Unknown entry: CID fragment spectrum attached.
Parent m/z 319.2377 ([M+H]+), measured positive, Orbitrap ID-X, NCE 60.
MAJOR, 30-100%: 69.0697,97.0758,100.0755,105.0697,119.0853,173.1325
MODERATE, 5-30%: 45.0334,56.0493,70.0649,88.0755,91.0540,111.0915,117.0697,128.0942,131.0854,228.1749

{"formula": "C19H30N2O2", "smiles": "OC(CN1CCN(CCO)CC1)c1ccc(C2CCCC2)cc1"}
